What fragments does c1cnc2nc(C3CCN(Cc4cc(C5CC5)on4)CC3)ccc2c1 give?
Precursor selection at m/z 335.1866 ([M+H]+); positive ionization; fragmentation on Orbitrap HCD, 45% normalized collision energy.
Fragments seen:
```
58.065|0.023 [C3H8N+]
70.065|0.030 [C4H8N+]
94.065|0.022 [C6H8N+]
96.081|0.160 [C6H10N+]
124.076|0.041 [C7H10NO+]
131.060|0.103 [C8H7N2+]
132.068|0.045 [C8H8N2+]
157.076|0.023 [C10H9N2+]
169.076|0.560 [C11H9N2+]
171.092|0.021 [C11H11N2+]
183.092|0.357 [C12H11N2+]
195.092|0.305 [C13H11N2+]
197.107|0.272 [C13H13N2+]
210.103|0.025 [C13H12N3+]
211.111|0.079
226.134|1.000 [C14H16N3+]
```
